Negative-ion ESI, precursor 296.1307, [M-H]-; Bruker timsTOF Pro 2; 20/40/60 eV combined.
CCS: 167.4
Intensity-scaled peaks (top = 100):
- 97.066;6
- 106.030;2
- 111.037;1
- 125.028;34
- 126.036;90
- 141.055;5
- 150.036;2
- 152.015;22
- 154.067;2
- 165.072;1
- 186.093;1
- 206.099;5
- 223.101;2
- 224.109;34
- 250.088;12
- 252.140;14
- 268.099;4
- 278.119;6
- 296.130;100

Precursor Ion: C15H19FNO4-
Fragments: 224.109 C12H15FNO2-; 126.036 C6H5FNO-; 125.028 C6H4FNO-
Formula: C15H20FNO4
Rdbe: 6
Groups: carboxylic acid; amide; benzene ring; aryl fluoride
Smiles: CCOc1cc(F)ccc1NC(=O)CC(C)(C)CC(=O)O
